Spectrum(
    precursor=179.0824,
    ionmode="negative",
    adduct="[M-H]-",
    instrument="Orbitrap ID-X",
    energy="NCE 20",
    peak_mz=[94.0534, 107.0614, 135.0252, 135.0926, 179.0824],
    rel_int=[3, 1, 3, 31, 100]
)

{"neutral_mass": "180.0899", "formula": "C9H12N2O2", "precursor_ion": "C9H11N2O2-", "fragments": "135.0926 C8H11N2-, 94.0534 C5H6N2-", "smiles": "Cc1ncc2n1CCC(C(=O)O)C2"}
